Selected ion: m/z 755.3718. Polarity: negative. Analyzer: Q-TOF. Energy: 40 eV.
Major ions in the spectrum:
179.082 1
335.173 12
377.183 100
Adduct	[2M-H]-
Formula	C18H26N4O5
Precursor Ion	C36H51N8O10-
Smiles	CC(=O)N(CC(=O)O)CC1CN(C(=O)c2ccnn2C2CCCC2)CCO1
